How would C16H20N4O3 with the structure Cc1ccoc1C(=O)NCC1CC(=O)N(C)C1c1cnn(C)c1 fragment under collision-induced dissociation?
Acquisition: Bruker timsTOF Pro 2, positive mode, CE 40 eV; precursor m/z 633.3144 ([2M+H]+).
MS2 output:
strong (>30%): 180.114 192.114
medium (5-30%): 110.060 235.109 317.162
weak (<5%): 135.093 161.071
Ion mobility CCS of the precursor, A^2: 255.8
